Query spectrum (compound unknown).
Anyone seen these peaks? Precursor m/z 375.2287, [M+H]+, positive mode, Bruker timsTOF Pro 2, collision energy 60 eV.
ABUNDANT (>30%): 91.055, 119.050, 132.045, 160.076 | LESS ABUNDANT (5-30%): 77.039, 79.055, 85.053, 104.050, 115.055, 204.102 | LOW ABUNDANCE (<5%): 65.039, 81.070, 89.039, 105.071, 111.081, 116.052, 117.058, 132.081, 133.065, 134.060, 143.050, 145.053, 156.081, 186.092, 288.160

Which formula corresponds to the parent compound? C21H30N2O4
Deduced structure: COC1CCC2OCCN(C(=O)c3ccccc3CN3CCOCC3)C2C1
